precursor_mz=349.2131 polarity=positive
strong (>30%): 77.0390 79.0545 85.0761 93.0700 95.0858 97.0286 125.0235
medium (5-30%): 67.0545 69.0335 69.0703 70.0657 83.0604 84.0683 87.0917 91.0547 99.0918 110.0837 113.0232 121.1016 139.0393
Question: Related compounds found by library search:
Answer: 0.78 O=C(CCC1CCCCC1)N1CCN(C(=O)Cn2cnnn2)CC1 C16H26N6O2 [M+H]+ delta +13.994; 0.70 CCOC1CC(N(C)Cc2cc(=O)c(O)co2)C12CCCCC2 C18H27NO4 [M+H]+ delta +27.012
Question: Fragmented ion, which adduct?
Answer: [M+H]+
Question: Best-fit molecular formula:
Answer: C19H28N2O4
Question: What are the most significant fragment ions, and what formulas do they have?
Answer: 125.0235 C6H5O3+; 97.0286 C5H5O2+; 93.0700 C7H9+; 85.0761 C4H9N2+; 79.0545 C6H7+
Question: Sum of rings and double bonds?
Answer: 7
Question: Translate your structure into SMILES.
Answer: O=C(CCC1CCCCC1)N1CCN(Cc2cc(=O)c(O)co2)CC1
Question: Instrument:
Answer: Bruker timsTOF Pro 2
Question: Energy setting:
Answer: 60 eV
Question: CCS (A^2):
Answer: 199.3
